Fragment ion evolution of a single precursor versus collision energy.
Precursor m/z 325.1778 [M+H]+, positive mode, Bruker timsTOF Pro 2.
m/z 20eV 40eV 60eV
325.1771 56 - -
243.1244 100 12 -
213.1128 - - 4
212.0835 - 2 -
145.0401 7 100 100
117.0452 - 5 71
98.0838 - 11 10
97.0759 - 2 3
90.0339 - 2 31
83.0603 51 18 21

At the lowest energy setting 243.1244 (C13H15N4O+) is the base peak; at the highest, 145.0401 (C8H5N2O+) is.
Question: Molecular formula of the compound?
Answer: C17H20N6O
Question: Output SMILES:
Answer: CN1CCN(C(=O)c2cccc3cn[nH]c23)CC1c1nccn1C
